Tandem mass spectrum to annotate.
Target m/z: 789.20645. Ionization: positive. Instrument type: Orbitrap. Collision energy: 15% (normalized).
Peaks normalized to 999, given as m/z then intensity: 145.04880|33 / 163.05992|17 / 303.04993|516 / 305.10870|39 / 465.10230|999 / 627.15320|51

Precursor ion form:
[M+H]+
Which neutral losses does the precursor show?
C6H10O5 (an anhydrohexose) to 627.15320
Elemental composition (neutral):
C33H40O22
Best-matching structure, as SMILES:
O=c1c(OC2OC(CO)C(O)C(O)C2O)c(-c2ccc(O)c(O)c2)oc2cc(OC3OC(COC4OC(CO)C(O)C(O)C4O)C(O)C(O)C3O)cc(O)c12
Name:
Quercetin 3-O-beta-D-glucose-7-O-beta-D-gentiobioside
Has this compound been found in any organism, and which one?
Gleditsia triacanthos
